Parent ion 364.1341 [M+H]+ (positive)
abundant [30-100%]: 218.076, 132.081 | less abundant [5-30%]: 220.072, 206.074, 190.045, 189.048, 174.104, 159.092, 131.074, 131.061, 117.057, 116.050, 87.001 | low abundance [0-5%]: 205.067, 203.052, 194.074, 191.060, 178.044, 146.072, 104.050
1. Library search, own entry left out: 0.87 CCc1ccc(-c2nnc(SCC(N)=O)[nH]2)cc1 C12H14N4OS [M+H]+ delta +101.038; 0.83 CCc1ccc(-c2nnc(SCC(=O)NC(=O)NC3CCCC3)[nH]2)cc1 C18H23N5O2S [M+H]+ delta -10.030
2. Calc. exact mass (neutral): 363.1266
3. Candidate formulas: C18H17N7S (+0.6 ppm), C17H19ClFN5O (+1.7 ppm), C12H26ClNO9 (-7.7 ppm); 93 CHNOPSFCl formulas within 10 ppm
4. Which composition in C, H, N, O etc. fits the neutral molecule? C18H17N7S
5. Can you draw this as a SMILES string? CCc1ccc(-c2nc(SCc3nnnn3-c3ccccc3)n[nH]2)cc1
6. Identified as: 5-({[5-(4-ethylphenyl)-1H-1,2,4-triazol-3-yl]sulfanyl}methyl)-1-phenyl-1H-1,2,3,4-tetrazole
7. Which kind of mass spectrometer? Bruker timsTOF Pro 2
8. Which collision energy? 40 eV
9. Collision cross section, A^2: 191.0
